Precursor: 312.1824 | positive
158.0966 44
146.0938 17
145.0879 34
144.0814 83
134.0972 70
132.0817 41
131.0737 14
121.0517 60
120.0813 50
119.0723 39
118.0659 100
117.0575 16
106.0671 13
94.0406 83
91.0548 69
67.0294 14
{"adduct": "[M+H]+", "formula": "C17H21N5O", "diagnostic_ions": "91.0548 = benzyl/tropylium", "rdbe": "10", "smiles": "CCC1CN(C)c2ccccc2CN1C(=O)c1nccnc1N", "name": "3-(3-ethyl-1-methyl-2,3,4,5-tetrahydro-1H-1,4-benzodiazepine-4-carbonyl)pyrazin-2-amine", "instrument": "Bruker timsTOF Pro 2", "collision_energy": "60 eV", "ccs": "175.7"}
